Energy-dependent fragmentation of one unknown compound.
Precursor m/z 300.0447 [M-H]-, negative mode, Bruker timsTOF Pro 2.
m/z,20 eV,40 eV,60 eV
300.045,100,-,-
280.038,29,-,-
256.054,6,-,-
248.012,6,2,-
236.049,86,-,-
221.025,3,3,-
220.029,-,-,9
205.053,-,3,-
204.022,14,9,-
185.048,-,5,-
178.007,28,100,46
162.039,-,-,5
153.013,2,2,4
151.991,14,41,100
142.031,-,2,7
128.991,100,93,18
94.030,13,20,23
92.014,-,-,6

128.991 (C6H3ClF-) is most intense at low collision energy but is overtaken by 151.991 (C7H3ClNO-) at high collision energy.
Question: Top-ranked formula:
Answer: C13H13ClFNO4
Question: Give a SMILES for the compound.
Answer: COC1CC(NC(=O)c2cc(Cl)ccc2F)(C(=O)O)C1
